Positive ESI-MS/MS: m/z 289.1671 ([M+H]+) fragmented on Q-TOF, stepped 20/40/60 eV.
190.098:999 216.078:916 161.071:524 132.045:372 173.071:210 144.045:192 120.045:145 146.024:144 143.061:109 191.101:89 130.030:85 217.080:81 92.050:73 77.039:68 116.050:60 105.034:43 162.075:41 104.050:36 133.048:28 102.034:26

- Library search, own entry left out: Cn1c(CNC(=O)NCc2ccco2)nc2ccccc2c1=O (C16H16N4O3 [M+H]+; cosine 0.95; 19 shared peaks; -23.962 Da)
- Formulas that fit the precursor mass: C10H23F3N4S (+0.9 ppm), C7H22ClFN8O (+3.2 ppm), C15H20N4O2 (+4.2 ppm); 18 CHNOPSFCl formulas within 10 ppm
- Empirical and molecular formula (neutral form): C15H20N4O2
- Which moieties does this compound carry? urea, benzene ring, pyrimidine
- Propose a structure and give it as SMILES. Cn1c(CNC(=O)NC(C)(C)C)nc2ccccc2c1=O
